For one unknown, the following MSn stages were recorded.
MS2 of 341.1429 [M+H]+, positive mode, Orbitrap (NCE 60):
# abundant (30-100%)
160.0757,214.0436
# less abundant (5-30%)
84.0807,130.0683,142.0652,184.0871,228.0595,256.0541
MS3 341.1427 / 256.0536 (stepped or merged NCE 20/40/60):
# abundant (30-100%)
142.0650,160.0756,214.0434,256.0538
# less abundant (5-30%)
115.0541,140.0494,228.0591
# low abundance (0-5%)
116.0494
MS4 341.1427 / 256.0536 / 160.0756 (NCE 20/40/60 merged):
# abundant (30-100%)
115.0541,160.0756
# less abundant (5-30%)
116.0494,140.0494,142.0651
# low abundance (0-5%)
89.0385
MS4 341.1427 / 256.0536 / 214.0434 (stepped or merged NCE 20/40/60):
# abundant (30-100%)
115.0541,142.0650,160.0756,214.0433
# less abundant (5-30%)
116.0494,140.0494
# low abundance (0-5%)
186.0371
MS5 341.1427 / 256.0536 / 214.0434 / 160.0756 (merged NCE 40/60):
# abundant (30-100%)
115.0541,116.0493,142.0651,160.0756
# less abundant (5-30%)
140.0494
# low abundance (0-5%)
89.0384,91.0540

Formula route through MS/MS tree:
C18H21N4OS+, minus C5H11N gives C13H10N3OS+, minus C2H2O gives C11H8N3S+
Give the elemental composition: C18H20N4OS
Connectivity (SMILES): Cc1cc2nnc(SCC(=O)N3CCCCC3)n2c2ccccc12
